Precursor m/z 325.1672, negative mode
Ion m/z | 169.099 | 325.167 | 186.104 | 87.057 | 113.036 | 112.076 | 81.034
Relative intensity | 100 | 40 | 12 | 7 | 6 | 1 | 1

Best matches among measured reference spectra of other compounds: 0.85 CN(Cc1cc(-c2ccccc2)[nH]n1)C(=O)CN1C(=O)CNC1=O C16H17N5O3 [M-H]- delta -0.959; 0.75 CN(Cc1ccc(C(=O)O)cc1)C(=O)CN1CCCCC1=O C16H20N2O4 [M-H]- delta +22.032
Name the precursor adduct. [M-H]-
Which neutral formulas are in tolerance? C10H24ClFN8O (-0.3 ppm), C9H24FN8O2P (+0.3 ppm), C18H22N4O2 (+0.6 ppm), C14H30O6S (-5.6 ppm), C10H23FN6O5 (+9.4 ppm); 32 CHNOPSFCl formulas within 10 ppm
Which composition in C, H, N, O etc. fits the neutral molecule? C18H22N4O2
Top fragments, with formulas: 186.104 C11H12N3-, 169.099 C8H13N2O2-, 87.057 C3H7N2O-
Proposed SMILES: CN(Cc1cc(-c2ccccc2)[nH]n1)C(=O)CN1CCCCC1=O
Which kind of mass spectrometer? Bruker timsTOF Pro 2
Which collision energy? stepped 20/40/60 eV
Collision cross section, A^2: 180.5
